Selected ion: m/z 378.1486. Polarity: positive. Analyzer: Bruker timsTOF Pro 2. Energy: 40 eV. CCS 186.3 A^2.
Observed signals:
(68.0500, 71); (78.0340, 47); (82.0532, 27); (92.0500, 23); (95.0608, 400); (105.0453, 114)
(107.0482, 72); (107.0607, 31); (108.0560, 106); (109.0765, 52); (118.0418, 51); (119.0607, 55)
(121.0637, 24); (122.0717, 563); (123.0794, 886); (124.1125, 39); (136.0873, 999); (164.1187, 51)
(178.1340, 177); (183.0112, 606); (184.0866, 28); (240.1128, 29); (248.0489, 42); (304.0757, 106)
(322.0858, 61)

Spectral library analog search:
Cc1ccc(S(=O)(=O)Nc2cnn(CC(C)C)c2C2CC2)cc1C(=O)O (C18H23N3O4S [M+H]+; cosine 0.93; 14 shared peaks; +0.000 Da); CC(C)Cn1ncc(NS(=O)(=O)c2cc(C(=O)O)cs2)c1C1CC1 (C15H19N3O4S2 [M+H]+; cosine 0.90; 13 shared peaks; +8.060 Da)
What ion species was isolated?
[M+H]+
Formula:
C18H23N3O4S
Can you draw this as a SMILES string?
Cc1ccc(C(=O)O)cc1S(=O)(=O)Nc1cnn(CC(C)C)c1C1CC1
